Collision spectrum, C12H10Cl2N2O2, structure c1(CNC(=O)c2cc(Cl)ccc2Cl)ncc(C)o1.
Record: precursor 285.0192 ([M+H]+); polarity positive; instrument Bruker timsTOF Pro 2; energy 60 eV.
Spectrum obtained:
INTENSE [>30%]: 108.984 [C6H2Cl+] 144.961 [C6H3Cl2+]
MODERATE [5-30%]: 74.016 [C6H2+] 96.045 [C5H6NO+]
Ion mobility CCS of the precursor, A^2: 160.2
